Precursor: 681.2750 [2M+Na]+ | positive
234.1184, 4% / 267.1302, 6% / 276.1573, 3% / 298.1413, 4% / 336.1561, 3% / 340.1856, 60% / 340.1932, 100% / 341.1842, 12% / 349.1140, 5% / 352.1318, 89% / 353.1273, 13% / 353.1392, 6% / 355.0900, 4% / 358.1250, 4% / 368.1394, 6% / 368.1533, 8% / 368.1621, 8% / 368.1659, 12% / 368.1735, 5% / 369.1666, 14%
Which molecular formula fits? C19H20FNO3
Formula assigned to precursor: C38H40F2N2NaO6+
SMILES: COC(C(=O)N1CCOC(c2cccc(F)c2)C1)c1ccccc1
Instrument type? Bruker timsTOF Pro 2
Which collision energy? 60 eV
CCS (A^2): 262.2
